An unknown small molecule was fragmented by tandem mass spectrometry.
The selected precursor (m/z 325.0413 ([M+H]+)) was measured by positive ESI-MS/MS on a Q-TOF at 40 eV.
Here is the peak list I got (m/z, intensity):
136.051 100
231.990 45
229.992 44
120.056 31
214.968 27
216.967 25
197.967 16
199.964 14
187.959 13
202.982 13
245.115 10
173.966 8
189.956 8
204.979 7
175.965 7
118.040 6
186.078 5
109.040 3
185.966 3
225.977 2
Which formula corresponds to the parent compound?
C11H13BrN6O
Key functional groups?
methoxy; aniline nitrogen; pyrrolidine; pyrimidine; aryl bromide
Any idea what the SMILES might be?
COC1CC(c2ncn[nH]2)N(c2ncncc2Br)C1
